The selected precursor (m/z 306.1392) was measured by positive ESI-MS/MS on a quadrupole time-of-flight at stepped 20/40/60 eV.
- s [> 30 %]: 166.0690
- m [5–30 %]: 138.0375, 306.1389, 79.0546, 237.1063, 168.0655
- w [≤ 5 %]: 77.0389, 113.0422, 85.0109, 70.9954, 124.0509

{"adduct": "[M+H]+", "neutral_mass": "305.1310", "fragments": "237.1063 C12H17N2OS+, 166.0690 C9H12NS+, 138.0375 C7H8NS+", "formula": "C14H19N5OS", "rdbe": "8", "smiles": "C1CCc2sc(C(C)NC(=O)CCn3cncn3)nc2C1"}
